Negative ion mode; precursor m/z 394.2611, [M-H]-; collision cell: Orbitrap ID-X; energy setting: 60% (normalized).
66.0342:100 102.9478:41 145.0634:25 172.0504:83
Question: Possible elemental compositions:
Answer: C23H33N5O (-0.3 ppm), C20H42FNOS2 (-2.0 ppm), C18H33F4N5 (+3.0 ppm), C20H34FN5O2 (-3.2 ppm), C21H38N3O2P (-4.5 ppm); 12 CHNOPSFCl formulas within 5 ppm
Question: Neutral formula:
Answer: C23H33N5O
Question: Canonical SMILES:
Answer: Cc1nc2cc(NC(=O)C(CC(C)C)n3cccc3)ccc2n1CCCN(C)C
